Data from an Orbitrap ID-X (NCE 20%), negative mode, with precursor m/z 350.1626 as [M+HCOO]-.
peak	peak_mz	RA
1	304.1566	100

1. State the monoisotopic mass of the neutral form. 305.1640
2. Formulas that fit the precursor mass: C18H19N5 (+1.2 ppm), C10H20F5N5 (+1.7 ppm), C17H24ClN3 (-4.8 ppm); 8 CHNOPSFCl formulas within 5 ppm
3. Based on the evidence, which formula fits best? C18H19N5
4. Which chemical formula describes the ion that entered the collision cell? C19H20N5O2-
5. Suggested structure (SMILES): c1nc(C2CCC2)ccc1CNc1cccc(-c2ncn[nH]2)c1
